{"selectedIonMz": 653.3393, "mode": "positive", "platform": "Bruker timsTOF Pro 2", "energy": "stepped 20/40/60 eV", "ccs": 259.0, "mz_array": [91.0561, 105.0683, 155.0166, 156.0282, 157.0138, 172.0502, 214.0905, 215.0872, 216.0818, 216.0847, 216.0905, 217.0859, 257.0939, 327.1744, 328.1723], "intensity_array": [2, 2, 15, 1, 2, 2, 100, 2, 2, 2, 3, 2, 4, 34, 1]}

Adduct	[2M+H]+
Neutral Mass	326.1664
Formula	C16H26N2O3S
Rdbe	5
Smiles	CCC(C)(C)NC(=O)NC(C)CS(=O)(=O)c1ccc(C)cc1
